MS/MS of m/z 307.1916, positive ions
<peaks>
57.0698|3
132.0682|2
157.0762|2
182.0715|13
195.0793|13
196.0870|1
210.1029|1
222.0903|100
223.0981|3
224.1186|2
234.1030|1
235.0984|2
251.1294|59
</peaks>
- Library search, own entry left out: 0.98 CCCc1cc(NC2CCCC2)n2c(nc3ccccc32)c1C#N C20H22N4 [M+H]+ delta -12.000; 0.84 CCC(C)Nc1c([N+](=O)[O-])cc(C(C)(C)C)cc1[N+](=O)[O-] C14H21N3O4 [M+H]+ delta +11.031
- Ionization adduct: [M+H]+
- Which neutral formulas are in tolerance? C15H27FO5 (+0.2 ppm), C19H22N4 (-0.4 ppm), C16H23FN4O (-4.1 ppm); 9 CHNOPSFCl formulas within 5 ppm
- What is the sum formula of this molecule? C19H22N4
- Fragmentation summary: 251.1294 C15H15N4+; 222.0903 C13H10N4+; 57.0698 C4H9+
- Any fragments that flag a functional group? 57.0698 = butyl cation
- Candidate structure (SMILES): CCCc1cc(NC(C)CC)n2c(nc3ccccc32)c1C#N
- MS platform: Orbitrap ID-X
- Collision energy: 60% (normalized)
